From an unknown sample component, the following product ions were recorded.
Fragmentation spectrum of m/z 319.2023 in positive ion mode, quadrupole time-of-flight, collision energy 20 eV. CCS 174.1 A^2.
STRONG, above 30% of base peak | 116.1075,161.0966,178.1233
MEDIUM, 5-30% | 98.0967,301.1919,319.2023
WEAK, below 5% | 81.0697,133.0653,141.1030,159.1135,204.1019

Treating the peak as [M+H]+ leaves a neutral of 319.2023 - 1.0073 = 318.1950 Da.
17 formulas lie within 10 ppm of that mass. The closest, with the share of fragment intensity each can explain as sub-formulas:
C11H26N8OS 0.0 ppm, 72%
C18H26N2O3 +2.1 ppm, 98%
C12H27N6O2P +5.4 ppm, 78%
C11H23FN8O2 +7.0 ppm, 73%
In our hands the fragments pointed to C18H26N2O3: +2.1 ppm, RDBE 7.
Main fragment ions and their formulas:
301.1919 C18H25N2O2+, loss of water (H2O)
178.1233 C11H16NO+, loss of C7H11NO2
161.0966 C11H13O+, loss of C7H14N2O2
141.1030 C7H13N2O+, loss of C11H14O2
116.1075 C6H14NO+, loss of C12H13NO2
98.0967 C6H12N+, loss of C12H15NO3
81.0697 C6H9+, loss of C12H18N2O3
It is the C18H26N2O3 compound drawn as COc1ccccc1C1(CNC(=O)NCC2CCCC2O)CC1.
